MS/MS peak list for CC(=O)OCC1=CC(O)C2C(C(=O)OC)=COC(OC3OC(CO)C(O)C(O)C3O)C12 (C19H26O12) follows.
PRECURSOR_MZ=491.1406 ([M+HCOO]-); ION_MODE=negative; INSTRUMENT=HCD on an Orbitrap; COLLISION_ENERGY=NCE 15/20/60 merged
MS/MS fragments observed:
over 30%: 44.9978 283.0808 | 5 to 30%: 59.0135 68.9978 71.0135 89.0240 101.0240 113.0241 119.0346 161.0453 179.0555 241.0705 445.1338 491.1390 | up to 5%: 143.0346 223.0610
